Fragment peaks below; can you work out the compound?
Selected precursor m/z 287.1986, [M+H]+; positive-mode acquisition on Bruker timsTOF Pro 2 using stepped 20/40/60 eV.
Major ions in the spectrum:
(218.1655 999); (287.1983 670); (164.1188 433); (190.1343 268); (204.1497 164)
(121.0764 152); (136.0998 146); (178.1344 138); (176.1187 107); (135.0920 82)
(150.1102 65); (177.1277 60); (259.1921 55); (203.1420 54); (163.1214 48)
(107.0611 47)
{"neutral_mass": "286.1906", "formula": "C15H22N6", "rdbe": "8", "groups": "piperidine; pyrimidine", "name": "2,4-diethyl-6-[3-(1H-1,2,3-triazol-1-yl)piperidin-1-yl]pyrimidine", "smiles": "CCc1cc(N2CCCC(n3ccnn3)C2)nc(CC)n1"}
